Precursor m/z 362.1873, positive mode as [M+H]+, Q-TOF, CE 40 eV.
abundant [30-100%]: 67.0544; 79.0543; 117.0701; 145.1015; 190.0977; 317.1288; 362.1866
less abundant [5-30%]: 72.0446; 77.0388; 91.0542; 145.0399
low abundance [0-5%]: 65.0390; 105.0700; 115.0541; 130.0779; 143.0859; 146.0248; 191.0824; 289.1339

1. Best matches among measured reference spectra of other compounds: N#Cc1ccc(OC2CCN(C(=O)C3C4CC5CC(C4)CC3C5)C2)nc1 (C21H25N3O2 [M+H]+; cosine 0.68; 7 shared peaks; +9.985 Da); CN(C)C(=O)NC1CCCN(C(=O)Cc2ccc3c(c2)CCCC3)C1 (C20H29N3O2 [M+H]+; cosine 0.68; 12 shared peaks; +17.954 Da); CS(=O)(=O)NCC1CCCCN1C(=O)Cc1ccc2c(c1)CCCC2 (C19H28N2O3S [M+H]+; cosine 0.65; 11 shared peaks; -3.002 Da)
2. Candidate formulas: C16H28ClF4NO (+1.3 ppm), C22H23N3O2 (+2.8 ppm), C16H31ClF3NS (-4.9 ppm), C14H30F2NO5P (-8.1 ppm), C14H30ClF2N3OS (+9.4 ppm); 57 CHNOPSFCl formulas within 10 ppm
3. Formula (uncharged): C22H23N3O2
4. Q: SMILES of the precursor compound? CN(C)C(=O)c1cccc(-c2noc(C3C4C5CC6C7C5CC4C7C63)n2)c1
